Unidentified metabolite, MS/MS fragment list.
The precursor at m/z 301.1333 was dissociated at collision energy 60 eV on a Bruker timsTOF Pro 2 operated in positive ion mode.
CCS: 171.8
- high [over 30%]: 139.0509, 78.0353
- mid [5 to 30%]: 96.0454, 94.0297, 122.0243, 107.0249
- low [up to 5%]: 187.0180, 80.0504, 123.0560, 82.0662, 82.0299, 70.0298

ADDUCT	[M+H]+
FORMULA	C12H20N4O3S
SMILES	CNC1CCCN(S(=O)(=O)c2cc(C(N)=O)n(C)c2)C1
